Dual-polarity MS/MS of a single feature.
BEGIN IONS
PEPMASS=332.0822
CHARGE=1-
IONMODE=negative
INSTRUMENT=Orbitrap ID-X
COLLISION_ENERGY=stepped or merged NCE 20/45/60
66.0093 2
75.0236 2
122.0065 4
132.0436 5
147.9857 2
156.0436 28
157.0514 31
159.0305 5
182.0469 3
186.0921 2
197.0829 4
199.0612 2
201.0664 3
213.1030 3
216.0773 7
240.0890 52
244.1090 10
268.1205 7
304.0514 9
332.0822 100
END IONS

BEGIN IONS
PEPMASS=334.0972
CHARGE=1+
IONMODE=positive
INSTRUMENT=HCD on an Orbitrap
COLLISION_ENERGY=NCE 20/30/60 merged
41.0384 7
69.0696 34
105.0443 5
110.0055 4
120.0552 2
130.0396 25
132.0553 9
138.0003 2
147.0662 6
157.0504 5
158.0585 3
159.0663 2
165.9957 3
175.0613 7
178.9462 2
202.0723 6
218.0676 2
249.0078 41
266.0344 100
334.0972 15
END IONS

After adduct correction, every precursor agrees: 333.0895 from 332.0822 as [M-H]-; 333.0899 from 334.0972 as [M+H]+.
Molecular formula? C14H15N5O3S. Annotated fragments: from the [M+H]+ precursor, 266.0344 C9H8N5O3S+; 249.0078 C9H5N4O3S+; 202.0723 C9H8N5O+; 69.0696 C5H9+; 41.0384 C3H5+. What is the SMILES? n1cnn2c1NS(=O)(=O)c1cc(C(=O)NC3(C)CCC3)ccc1-2.
